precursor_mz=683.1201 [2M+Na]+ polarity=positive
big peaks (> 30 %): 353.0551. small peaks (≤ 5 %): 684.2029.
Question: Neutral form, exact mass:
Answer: 330.0650
Question: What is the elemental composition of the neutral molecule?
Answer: C14H13F3N2O2S
Question: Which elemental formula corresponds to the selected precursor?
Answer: C28H26F6N4NaO4S2+
Question: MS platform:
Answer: Bruker timsTOF Pro 2
Question: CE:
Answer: 20 eV
Question: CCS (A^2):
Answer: 236.4
